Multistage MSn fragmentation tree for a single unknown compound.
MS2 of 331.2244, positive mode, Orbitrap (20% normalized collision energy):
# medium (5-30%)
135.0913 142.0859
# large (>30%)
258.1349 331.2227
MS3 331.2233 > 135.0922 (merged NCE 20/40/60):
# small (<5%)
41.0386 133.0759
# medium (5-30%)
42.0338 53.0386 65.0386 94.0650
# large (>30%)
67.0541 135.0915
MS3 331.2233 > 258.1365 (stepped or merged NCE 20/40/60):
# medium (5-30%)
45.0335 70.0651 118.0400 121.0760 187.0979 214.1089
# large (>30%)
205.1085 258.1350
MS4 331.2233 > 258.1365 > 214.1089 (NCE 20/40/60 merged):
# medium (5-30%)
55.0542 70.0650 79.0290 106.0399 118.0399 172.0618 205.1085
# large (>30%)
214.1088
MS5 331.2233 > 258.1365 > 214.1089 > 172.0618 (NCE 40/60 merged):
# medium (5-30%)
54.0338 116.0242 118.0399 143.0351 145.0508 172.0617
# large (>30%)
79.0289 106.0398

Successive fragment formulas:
C17H27N6O+ -(C4H11N)-> C13H16N5O+ -(C2H4O)-> C11H12N5+ -(C3H6)-> C8H6N5+
ADDUCT: [M+H]+
FORMULA: C17H26N6O
SMILES: C1CCN(c2cc(C(=O)NCCN(CC)CC)nc3ccnn23)C1
NAME: N-[2-(DIETHYLAMINO)ETHYL]-7-(PYRROLIDIN-1-YL)PYRAZOLO[1,5-A]PYRIMIDINE-5-CARBOXAMIDE
